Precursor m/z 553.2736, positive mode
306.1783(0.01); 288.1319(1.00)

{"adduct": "[2M+Na]+", "formula": "C13H19N3O3", "precursor_ion": "C26H38N6NaO6+", "fragments": "288.1319 C13H19N3NaO3+", "instrument": "Bruker timsTOF Pro 2", "collision_energy": "20 eV", "ccs": "228.9"}
